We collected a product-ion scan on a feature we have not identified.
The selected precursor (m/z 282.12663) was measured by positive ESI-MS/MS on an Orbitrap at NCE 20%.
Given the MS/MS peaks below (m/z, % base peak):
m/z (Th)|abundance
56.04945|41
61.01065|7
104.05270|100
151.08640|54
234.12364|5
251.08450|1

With [M+H]+ as the ion type, we get M = 282.12663 - 1.0073 = 281.1194.
Candidate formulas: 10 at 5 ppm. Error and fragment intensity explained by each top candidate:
C8H20ClN7S +1.5 ppm, 100%
C13H19N3O2S -1.6 ppm, 100%
C10H17F2N3O4 +2.3 ppm, 23%
Same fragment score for C13H19N3O2S and C8H20ClN7S; reported formula C13H19N3O2S (error -1.6 ppm, RDBE 6).
Given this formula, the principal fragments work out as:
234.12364 C12H16N3O2+, loss of methanethiol (CH4S)
151.08640 C8H11N2O+, loss of C5H9NOS
104.05270 C4H10NS+, loss of C9H10N2O2
61.01065 C2H5S+, loss of C11H15N3O2
56.04945 C3H6N+, loss of C10H14N2O2S
Fragmentation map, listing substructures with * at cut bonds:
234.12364 *CCC(N)C(=O)Nc1cccc(C(=O)NC)c1
151.08640 *Nc1cccc(C(=O)NC)c1
104.05270 *C(N)CCSC
56.04945 *CCC(*)N
Solution: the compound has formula C13H19N3O2S and SMILES CNC(=O)c1cccc(NC(=O)C(N)CCSC)c1.
